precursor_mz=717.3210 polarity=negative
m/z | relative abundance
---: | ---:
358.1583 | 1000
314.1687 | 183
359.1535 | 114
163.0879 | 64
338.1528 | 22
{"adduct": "[2M-H]-", "neutral_mass": "359.1645", "formula": "C19H22FN3O3", "smiles": "Cc1nn(C)c(C)c1C(C)C(=O)N1CCc2c(F)ccc(C(=O)O)c2C1", "instrument": "Bruker timsTOF Pro 2", "collision_energy": "20/40/60 eV combined", "ccs": "260.4"}
